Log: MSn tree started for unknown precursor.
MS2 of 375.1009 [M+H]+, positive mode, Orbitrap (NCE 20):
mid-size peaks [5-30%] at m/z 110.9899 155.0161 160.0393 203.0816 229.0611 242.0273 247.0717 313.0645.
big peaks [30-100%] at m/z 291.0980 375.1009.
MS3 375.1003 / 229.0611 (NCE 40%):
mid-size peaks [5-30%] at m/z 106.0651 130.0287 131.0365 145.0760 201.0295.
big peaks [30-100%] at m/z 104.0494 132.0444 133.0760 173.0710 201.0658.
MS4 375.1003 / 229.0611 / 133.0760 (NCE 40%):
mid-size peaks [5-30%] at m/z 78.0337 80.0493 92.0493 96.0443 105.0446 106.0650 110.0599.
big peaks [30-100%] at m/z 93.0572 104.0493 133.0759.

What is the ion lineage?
C18H19N2O5S+, minus C6H10O2S gives C12H9N2O3+, minus C4O3 gives C8H9N2+
{"formula": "C18H18N2O5S", "smiles": "O=C(C1=C(O)C(=O)N(CCOCCO)C1c1ccccn1)c1cccs1"}
